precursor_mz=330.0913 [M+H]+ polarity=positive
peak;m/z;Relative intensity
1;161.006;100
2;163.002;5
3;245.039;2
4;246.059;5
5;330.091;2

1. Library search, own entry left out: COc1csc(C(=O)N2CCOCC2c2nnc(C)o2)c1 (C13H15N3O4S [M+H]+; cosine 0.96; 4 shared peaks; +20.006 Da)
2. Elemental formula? C16H15N3O3S
3. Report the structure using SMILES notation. Cc1nnc(C2COCCN2C(=O)c2cc3ccccc3s2)o1
4. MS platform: Bruker timsTOF Pro 2
5. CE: 20 eV
6. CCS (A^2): 175.6
